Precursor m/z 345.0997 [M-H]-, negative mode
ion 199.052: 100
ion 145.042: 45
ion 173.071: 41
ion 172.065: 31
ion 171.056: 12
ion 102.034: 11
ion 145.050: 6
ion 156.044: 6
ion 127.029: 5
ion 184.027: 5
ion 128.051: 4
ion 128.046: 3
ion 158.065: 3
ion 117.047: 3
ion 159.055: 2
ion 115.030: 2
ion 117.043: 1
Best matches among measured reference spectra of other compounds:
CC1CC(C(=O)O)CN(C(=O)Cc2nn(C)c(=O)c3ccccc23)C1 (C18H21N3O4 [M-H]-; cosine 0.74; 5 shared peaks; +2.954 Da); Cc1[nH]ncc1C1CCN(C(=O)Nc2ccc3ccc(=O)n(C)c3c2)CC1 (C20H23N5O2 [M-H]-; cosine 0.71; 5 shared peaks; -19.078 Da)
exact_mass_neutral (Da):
346.1066
Give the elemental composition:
C19H14N4O3
What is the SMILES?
Cc1cc(O)c2cc(NC(=O)c3n[nH]c(=O)c4ccccc34)ccc2n1
MS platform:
Bruker timsTOF Pro 2
CE:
60 eV
Collision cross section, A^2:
188.6
